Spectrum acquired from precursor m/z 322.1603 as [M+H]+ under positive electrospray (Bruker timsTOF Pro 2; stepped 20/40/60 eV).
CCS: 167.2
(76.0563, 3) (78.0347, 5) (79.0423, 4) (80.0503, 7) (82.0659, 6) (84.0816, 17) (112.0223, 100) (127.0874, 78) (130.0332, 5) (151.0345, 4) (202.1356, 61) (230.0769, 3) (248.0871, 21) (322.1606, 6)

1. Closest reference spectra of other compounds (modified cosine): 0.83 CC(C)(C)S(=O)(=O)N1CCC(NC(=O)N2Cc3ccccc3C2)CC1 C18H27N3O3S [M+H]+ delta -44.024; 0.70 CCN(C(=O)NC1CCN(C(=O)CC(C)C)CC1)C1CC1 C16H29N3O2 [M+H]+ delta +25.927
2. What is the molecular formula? C13H24FN3O3S
3. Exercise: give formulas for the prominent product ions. 248.0871 C9H15FN3O2S+; 202.1356 C9H17FN3O+; 127.0874 C6H11N2O+
4. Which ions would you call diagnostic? 84.0816 = tetrahydropyridinium (piperidine type)
5. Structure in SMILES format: N(C(=O)N1CC(F)C1)C1CCN(S(=O)(=O)C(C)(C)C)CC1
6. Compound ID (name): 3-fluoro-N-[1-(2-methylpropane-2-sulfonyl)piperidin-4-yl]azetidine-1-carboxamide
